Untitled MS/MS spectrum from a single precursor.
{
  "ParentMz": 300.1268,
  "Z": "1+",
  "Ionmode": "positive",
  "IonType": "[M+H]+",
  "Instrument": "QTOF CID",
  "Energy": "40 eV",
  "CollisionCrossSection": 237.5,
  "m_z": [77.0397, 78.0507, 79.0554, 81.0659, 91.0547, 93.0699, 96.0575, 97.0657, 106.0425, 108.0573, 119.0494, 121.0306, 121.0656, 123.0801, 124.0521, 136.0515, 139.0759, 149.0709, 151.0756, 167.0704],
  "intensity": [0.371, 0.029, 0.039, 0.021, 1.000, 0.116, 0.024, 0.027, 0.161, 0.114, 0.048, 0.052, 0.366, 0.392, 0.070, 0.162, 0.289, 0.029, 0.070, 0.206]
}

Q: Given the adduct [M+H]+, what is the neutral mass? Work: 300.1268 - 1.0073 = 299.1195 Da.
Candidates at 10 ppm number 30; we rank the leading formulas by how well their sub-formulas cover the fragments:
C14H21NO4S +1.3 ppm, 99%
C14H18FNO5 +8.8 ppm, 98%
C12H15F2N5O2 +0.5 ppm, 97%
C13H19FN3O2P -1.2 ppm, 97%
Formula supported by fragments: C14H21NO4S, +1.3 ppm, RDBE 5.
Fragment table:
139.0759 C8H11O2+, loss of C6H11NO2S
123.0801 C8H11O+, loss of C6H11NO3S
121.0656 C8H9O+, loss of C6H13NO3S
91.0547 C7H7+, loss of C7H15NO4S
77.0397 C6H5+, loss of C8H17NO4S; phenyl
Assigned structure COc1cc(S(=O)(=O)NC2CCCC2)c(OC)cc1C; molecular formula C14H21NO4S.
